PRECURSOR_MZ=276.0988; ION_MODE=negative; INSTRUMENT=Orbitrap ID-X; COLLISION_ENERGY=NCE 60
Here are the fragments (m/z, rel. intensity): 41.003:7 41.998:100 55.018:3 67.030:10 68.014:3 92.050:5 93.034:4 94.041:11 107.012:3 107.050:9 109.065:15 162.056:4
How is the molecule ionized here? [M-H]-
Formula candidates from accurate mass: C13H15N3O4 (-0.6 ppm), C10H19ClF3NO2 (+1.6 ppm), C8H16ClN7O2 (+2.4 ppm); 10 CHNOPSFCl formulas within 5 ppm
What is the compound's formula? C13H15N3O4
Q: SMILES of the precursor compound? Cc1c(C)oc(C)c1C(=O)Nc1cnn(CC(=O)O)c1
